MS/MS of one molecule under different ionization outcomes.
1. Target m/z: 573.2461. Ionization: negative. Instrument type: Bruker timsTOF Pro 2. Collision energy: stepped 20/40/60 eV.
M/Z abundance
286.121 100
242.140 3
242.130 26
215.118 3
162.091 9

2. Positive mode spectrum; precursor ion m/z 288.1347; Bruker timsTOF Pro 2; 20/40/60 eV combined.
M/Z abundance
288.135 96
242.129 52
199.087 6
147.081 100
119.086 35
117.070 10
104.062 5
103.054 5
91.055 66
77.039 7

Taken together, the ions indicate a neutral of 287.1267 from 573.2461 as [2M-H]-, 287.1274 from 288.1347 as [M+H]+.
FORMULA: C15H17N3O3
FRAGMENTS: from the [2M-H]- precursor, 286.121 C15H16N3O3-; 242.130 C14H16N3O-; 162.091 C10H12NO-
NAME: 2-{4-[3-(propan-2-yl)benzamido]-1H-pyrazol-1-yl}acetic acid
SMILES: CC(C)c1cccc(C(=O)Nc2cnn(CC(=O)O)c2)c1
